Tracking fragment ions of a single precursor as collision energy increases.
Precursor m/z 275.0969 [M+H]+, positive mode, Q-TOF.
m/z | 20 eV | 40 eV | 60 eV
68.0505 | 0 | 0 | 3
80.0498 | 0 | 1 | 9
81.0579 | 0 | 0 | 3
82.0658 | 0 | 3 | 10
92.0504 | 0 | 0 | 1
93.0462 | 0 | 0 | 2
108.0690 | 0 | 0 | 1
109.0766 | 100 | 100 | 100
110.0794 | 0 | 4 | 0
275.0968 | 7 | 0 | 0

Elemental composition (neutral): C13H14N4OS. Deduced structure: O=c1c2scc(C)c2ncn1Cc1nn(C)cc1C.
